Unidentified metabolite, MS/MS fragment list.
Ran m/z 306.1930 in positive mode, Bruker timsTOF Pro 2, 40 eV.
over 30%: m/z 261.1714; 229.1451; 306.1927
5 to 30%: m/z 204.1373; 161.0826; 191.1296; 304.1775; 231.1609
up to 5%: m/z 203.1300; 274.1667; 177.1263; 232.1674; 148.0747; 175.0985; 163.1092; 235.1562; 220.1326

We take [M+H]+, so the intact neutral weighs 306.1930 - 1.0073 = 305.1857 Da.
Considering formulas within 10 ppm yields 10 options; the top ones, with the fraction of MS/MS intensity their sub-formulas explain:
C15H23N5O2 +1.8 ppm, 98%
C12H24FN5O3 -1.9 ppm, 2%
C15H31NOS2 +3.3 ppm, 39%
C10H24ClN9 +4.6 ppm, 2%
C10H23F4N5O +6.1 ppm, 35%
Given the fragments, C15H23N5O2 is the most plausible formula (+1.8 ppm; RDBE 7).
Breaking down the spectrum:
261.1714 C14H21N4O+, loss of formamide (or NH3 + CO) (CH3NO)
231.1609 C13H19N4+, loss of C2H5NO2
229.1451 C13H17N4+, loss of C2H7NO2
191.1296 C10H15N4+, loss of C5H9NO2
161.0826 C8H9N4+, loss of C7H15NO2
For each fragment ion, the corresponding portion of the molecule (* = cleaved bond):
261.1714 *C1CC(OC)CN1c1cc(N2CCCCC2)ncn1
231.1609 *C1CC(*)N(c2cc(N3CCCCC3)ncn2)C1
229.1451 *C1CC(*)N(c2cc(N3CCCCC3)ncn2)C1
191.1296 *CN(*)c1cc(N2CCCCC2)ncn1
So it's COC1CC(C(N)=O)N(c2cc(N3CCCCC3)ncn2)C1, which fits C15H23N5O2.
